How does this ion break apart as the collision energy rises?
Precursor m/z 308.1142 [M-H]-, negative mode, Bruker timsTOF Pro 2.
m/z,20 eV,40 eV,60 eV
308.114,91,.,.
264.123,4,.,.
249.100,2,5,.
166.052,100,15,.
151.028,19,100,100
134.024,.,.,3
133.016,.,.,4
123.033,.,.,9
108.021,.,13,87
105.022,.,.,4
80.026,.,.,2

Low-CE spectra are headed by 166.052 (C8H8NO3-); high-CE spectra are headed by 151.028 (C7H5NO3-).
formula	C15H19NO6
smiles	COc1cccc(C(=O)NC2(CC(=O)O)CCOCC2)c1O
